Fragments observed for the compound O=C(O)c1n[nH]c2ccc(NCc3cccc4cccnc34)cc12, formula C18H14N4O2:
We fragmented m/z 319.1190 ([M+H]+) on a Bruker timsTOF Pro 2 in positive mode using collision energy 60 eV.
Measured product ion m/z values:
<productMz>89.0379 105.0684 114.0464 115.0548 116.0453 116.0506 141.0572 142.0655 143.0729 178.0737</productMz>
<ab>2 2 3 39 4 7 59 100 3 3</ab>
CCS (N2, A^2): 172.3
